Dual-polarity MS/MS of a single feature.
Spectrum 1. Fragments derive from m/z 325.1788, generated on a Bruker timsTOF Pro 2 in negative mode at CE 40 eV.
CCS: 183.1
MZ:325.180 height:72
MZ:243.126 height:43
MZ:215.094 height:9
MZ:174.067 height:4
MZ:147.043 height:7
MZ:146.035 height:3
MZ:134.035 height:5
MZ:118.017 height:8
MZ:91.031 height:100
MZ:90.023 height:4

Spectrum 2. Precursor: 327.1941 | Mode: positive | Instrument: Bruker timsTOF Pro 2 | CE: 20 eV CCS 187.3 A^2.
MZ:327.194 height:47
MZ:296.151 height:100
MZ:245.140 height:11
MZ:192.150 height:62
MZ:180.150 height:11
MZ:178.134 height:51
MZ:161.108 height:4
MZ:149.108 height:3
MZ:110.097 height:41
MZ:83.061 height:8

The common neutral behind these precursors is 326.1861 from 325.1788 as [M-H]-, 326.1868 from 327.1941 as [M+H]+.
So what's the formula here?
C17H22N6O
Annotated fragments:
from the [M-H]- precursor, 243.126 C13H15N4O-; 215.094 C11H11N4O-; 174.067 C9H8N3O-; 134.035 C6H4N3O-; 91.031 C5H3N2-
Output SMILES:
CN1CCCC(CNC(=O)c2cc(C#N)c[nH]2)C1c1ccnn1C
